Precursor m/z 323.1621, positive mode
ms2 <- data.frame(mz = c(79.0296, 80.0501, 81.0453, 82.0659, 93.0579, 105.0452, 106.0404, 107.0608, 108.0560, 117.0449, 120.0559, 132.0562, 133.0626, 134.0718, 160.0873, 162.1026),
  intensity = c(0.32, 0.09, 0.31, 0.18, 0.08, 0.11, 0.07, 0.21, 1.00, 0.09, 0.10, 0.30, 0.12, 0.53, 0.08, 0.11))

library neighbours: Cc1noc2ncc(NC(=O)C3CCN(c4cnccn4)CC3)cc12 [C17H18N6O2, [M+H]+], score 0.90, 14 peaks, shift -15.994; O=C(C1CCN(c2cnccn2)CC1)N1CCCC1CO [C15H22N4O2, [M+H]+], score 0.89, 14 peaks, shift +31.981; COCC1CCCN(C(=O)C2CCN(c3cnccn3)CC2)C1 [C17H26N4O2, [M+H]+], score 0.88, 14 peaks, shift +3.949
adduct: [M+H]+
formula: C17H18N6O
name: N-(1H-indazol-5-yl)-1-(pyrazin-2-yl)piperidine-4-carboxamide
smiles: O=C(Nc1ccc2[nH]ncc2c1)C1CCN(c2cnccn2)CC1
instrument: Bruker timsTOF Pro 2
collision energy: 60 eV
ccs: 181.6
